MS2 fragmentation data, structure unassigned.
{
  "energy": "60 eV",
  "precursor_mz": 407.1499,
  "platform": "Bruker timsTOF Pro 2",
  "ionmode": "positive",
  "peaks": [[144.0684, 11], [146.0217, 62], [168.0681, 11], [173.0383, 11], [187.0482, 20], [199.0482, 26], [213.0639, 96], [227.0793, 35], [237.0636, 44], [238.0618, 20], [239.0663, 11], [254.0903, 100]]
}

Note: [M+H]+ assumed; M = 407.1499 - 1.0073 = 406.1426 Da.
170 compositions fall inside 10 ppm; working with C20H18F4N4O (+2.3 ppm; RDBE 12).
Annotated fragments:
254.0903 C12H11F3N3+, loss of C8H8FNO
237.0636 C12H8F3N2+, loss of C8H11FN2O
168.0681 C11H8N2+, loss of C9H11F4N2O
146.0217 C6H3F3N+, loss of C14H16FN3O
Fragments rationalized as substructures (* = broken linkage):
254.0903 *Cc1c(C)nn(-c2ccc(C(F)(F)F)cn2)c1C
146.0217 *c1ccc(C(F)(F)F)cn1
Confirmed: FC(F)(F)c1ccc(-n2nc(C)c(CC(=O)Nc3ccc(C)cc3F)c2C)nc1 (C20H18F4N4O).
